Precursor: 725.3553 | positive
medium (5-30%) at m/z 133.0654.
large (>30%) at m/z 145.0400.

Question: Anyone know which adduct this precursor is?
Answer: [2M+H]+
Question: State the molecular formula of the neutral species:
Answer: C21H22N4O2
Question: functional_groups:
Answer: amide; benzene ring; pyridine; piperazine; pyrazole
Question: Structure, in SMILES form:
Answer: CCc1ccc(C(=O)N2CCN(C(=O)c3cnn4ccccc34)CC2)cc1
Question: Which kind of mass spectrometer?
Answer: Bruker timsTOF Pro 2
Question: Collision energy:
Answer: 60 eV
Question: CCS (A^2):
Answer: 281.3
